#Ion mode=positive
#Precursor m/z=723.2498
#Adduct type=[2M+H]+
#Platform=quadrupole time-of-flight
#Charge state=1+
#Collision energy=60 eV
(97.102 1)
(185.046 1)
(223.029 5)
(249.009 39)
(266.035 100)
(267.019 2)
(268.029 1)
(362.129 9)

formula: C16H19N5O3S
rdbe: 10
smiles: CC1CCC(NC(=O)c2nc3n(n2)-c2ccccc2S(=O)(=O)N3)CC1
